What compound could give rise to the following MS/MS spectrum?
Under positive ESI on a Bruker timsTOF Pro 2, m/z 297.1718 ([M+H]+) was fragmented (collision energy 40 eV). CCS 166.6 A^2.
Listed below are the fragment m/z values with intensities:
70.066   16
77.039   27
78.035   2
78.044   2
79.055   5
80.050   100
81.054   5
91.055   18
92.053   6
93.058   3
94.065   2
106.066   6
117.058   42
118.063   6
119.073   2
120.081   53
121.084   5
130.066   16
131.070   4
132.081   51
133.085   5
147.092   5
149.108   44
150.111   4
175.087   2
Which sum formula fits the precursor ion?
C17H21N4O+
What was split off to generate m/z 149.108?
C8H8N2O
Molecular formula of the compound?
C17H20N4O
Number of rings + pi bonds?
10
Which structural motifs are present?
amide; pyridine; pyrrolidine; alkyne
Deduced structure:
C#CCCC1(CCC(=O)N2CCCC2c2ccccn2)N=N1
